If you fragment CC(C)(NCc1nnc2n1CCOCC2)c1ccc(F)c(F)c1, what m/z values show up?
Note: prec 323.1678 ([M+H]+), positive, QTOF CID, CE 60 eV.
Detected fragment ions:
'96.056','78' <C4H6N3+>
'98.061','6'
'108.056','4' <C5H6N3+>
'127.036','100'
'140.082','66' <C6H10N3O+>
'152.082','44' <C7H10N3O+>
'155.067','6' <C9H9F2+>
'169.109','4' <C7H13N4O+>
CCS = 167.9
